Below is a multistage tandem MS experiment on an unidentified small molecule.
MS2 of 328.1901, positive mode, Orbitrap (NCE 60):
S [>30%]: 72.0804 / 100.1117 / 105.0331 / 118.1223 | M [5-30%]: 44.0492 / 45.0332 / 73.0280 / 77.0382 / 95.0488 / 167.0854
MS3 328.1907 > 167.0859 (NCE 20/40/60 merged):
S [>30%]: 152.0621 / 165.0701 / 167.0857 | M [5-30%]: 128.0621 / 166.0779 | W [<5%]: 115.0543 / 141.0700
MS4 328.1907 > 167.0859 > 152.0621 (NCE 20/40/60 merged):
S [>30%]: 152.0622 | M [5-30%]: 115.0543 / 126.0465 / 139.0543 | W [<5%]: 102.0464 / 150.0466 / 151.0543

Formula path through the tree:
C20H26NO3+ -(C7H15NO3)-> C13H11+ -(CH3)-> C12H8+
State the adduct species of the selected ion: [M+H]+
Top-ranked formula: C20H25NO3
What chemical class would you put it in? Benzenoids > Benzene and substituted derivatives > Diphenylmethanes
Write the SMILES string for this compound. CCN(CC)CCOC(=O)C(O)(c1ccccc1)c1ccccc1
Best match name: Benactyzine
